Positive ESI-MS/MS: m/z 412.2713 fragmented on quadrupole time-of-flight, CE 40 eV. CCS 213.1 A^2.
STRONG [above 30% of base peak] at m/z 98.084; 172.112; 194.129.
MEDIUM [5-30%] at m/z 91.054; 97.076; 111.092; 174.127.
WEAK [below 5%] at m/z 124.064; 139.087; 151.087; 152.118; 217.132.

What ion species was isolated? [M+H]+
Formulas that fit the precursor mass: C23H33N5O2 (+1.5 ppm), C17H35F2N5O4 (-4.1 ppm), C21H43Cl2NO2 (-7.4 ppm); 35 CHNOPSFCl formulas within 10 ppm
Suggest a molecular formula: C23H33N5O2
Peak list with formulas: 194.129 C10H16N3O+; 174.127 C12H16N+; 172.112 C12H14N+; 151.087 C8H11N2O+; 111.092 C6H11N2+; 98.084 C5H10N2+; 97.076 C5H9N2+; 91.054 C7H7+
Indicative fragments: 91.054 = benzyl/tropylium
How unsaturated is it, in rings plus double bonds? 10
What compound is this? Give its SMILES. Cc1cc(CN2CCN(CC(=O)NC3CCN(Cc4ccccc4)CC3)CC2)no1
What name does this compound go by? N-(1-benzylpiperidin-4-yl)-2-{4-[(5-methyl-1,2-oxazol-3-yl)methyl]piperazin-1-yl}acetamide
